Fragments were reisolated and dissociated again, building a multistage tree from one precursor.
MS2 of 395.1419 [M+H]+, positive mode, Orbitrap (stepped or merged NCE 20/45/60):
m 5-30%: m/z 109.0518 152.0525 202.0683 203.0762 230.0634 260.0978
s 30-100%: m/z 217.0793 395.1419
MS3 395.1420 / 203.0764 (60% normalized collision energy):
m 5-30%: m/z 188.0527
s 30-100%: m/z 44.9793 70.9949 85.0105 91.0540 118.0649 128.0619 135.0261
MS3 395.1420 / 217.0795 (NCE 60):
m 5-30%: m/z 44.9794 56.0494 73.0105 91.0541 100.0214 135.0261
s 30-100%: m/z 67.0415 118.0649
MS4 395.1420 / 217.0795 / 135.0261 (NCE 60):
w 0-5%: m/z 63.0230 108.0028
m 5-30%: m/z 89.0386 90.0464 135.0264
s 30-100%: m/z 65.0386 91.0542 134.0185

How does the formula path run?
C22H23N2O3S+, minus C10H10NO3 gives C12H13NS+
C22H23N2O3S+, minus C10H10O3 gives C12H13N2S+
1. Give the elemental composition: C22H22N2O3S
2. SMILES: CC(=O)c1ccc(OCC(=O)NCc2sc(-c3ccccc3C)nc2C)cc1
